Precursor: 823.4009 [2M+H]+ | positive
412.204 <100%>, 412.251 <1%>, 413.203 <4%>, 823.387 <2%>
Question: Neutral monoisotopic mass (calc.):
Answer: 411.1958
Question: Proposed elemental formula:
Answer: C23H26FN3O3
Question: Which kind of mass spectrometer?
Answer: Bruker timsTOF Pro 2
Question: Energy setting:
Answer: 20 eV
Question: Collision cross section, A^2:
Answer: 269.5
